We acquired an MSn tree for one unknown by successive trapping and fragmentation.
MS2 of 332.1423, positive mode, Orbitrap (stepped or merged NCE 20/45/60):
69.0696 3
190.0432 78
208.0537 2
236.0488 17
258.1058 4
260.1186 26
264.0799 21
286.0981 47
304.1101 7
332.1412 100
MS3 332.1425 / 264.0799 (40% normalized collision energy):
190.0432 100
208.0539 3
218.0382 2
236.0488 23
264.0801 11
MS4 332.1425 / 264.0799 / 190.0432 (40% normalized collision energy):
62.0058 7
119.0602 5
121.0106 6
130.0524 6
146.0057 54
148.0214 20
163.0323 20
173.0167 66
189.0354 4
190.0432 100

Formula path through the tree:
C17H22N3O2S+, minus C5H8 gives C12H14N3O2S+, minus C3H6O2 gives C9H8N3S+
{"adduct": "[M+H]+", "formula": "C17H21N3O2S", "smiles": "CCOC(=O)C1CCc2sc3ncnc(NC4CCCC4)c3c21"}
